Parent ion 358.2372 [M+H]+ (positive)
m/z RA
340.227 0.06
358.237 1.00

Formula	C22H31NO3
Class	Lipids and lipid-like molecules / Prenol lipids
Smiles	C1N(CC)C2C3CC4C1(C)CCC(O)C24C1CC(=O)C2CC31C(O)C2=C
Name	Songorine
Reported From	Aconitum karakolicum, Aconitum napellus, among others
Instrument	Orbitrap ID-X
Collision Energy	NCE 20
